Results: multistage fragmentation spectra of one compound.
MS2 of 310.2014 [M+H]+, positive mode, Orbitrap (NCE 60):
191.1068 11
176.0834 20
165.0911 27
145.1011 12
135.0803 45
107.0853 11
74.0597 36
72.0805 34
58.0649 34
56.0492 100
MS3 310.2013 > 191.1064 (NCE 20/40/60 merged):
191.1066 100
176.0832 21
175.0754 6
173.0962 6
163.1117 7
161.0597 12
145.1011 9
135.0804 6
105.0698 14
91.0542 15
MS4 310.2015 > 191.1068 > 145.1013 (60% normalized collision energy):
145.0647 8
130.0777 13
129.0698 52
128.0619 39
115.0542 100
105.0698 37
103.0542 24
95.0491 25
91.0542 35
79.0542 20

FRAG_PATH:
C17H28NO4+ -(C5H13NO2)-> C12H15O2+ -(CH2O2)-> C11H13+
1. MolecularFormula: C17H27NO4
2. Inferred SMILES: CC(=O)Oc1c(C)cc(OCC(O)CNC(C)C)c(C)c1C
3. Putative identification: Metipranolol
